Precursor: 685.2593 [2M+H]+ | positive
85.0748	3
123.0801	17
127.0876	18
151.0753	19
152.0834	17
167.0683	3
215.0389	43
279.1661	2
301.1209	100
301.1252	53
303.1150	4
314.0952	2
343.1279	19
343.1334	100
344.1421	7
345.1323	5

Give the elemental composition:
C15H22N2O5S
Formula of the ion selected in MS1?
C30H45N4O10S2+
Determine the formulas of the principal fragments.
301.1209 C13H21N2O4S+; 151.0753 C9H11O2+; 127.0876 C6H11N2O+; 123.0801 C8H11O+; 85.0748 C4H9N2+
How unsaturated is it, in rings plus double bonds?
6
Structural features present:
amide, methoxy, sulfonamide, benzene ring, piperazine
SMILES:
COc1cc(S(=O)(=O)N2CCN(C(C)=O)CC2)c(OC)cc1C
MS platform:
Bruker timsTOF Pro 2
Which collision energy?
40 eV
CCS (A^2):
255.5
